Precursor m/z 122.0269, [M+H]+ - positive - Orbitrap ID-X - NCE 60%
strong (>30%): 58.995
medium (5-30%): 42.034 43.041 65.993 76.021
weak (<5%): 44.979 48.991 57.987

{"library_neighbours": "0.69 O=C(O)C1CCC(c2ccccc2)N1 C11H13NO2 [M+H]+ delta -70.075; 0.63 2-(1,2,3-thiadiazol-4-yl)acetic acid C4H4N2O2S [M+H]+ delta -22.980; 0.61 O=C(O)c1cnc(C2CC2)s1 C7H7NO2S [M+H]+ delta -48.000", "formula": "C3H7NO2S", "fragments": "58.995 C2H3S+; 43.041 C2H5N+; 42.034 C2H4N+", "class": "Amino acids, peptides, and analogues", "np_class": "Amino acids and Peptides / Small peptides", "smiles": "NC(CS)C(=O)O", "name": "L-cysteine", "reported_from": "Homo sapiens, Escherichia coli, Spinacia oleracea and 5 more"}
